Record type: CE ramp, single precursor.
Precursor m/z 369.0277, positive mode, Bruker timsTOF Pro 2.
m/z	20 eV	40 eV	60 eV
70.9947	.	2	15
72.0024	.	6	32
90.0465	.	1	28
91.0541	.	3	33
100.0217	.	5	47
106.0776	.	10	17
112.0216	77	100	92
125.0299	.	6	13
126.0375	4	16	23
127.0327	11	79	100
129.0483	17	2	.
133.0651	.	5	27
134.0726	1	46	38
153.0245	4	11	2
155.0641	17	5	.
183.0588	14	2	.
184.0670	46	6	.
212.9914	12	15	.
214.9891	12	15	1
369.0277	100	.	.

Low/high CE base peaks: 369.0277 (C15H18BrN2O2S+) / 127.0327 (C5H7N2S+).
{"adduct": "[M+H]+", "fragments": "212.9914 C9H10BrO+; 184.0670 C8H12N2OS+; 183.0588 C8H11N2OS+; 155.0641 C7H11N2S+; 153.0245 C7H7NOS+; 134.0726 C9H10O+; 133.0651 C9H9O+; 129.0483 C5H9N2S+", "formula": "C15H17BrN2O2S", "smiles": "Cc1ccc(OC(C)C(=O)NCc2nc(C)cs2)c(Br)c1"}
